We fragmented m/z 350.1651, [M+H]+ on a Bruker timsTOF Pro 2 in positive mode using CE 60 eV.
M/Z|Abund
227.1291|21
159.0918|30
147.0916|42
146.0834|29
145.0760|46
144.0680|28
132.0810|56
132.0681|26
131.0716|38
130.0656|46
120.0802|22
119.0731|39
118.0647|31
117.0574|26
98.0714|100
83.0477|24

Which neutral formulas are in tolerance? C8H25ClFN9OS (+0.8 ppm), C16H23N5O2S (+1.7 ppm), C18H21F2N3O2 (-6.8 ppm), C13H27N5O2S2 (-8.0 ppm); 53 CHNOPSFCl formulas within 10 ppm
Predicted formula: C16H23N5O2S
Proposed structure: CCc1nc(CNc2cccc3c2CCN(S(=O)(=O)CC)C3)n[nH]1
